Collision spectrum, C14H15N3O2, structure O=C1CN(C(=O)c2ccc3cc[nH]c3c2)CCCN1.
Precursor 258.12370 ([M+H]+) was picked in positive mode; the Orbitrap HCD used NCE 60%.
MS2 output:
strong (>30%): 134.06067 144.04506 [C9H6NO+] 144.05617
medium (5-30%): 89.03888 116.04997 [C8H6N+]
weak (<5%): 92.04980
